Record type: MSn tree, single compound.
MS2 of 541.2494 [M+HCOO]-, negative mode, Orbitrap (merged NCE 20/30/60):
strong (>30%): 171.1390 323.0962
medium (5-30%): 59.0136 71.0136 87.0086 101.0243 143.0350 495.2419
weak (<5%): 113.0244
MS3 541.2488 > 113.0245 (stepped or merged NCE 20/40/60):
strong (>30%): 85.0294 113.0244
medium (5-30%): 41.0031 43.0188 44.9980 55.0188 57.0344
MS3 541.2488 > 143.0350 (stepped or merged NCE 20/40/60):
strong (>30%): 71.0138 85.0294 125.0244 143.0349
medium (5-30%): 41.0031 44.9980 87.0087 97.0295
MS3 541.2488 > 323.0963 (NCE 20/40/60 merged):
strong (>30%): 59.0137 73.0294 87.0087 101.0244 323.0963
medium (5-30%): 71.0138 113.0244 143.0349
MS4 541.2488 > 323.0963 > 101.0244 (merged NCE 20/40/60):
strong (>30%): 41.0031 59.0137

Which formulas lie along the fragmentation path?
C23H41O14- -(C18H36O11)-> C5H5O3-
C23H41O14- -(C17H34O10)-> C6H7O4-
C23H41O14- -(C11H22O4)-> C12H19O10- -(C8H14O7)-> C4H5O3-
FORMULA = C22H40O12
CLASS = Lipids and lipid-like molecules / Saccharolipids
SMILES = C(=O)(CCCCCCC(C)C)OCC1OC(OC2OC(CO)C(O)C(O)C2O)C(O)C(O)C1O
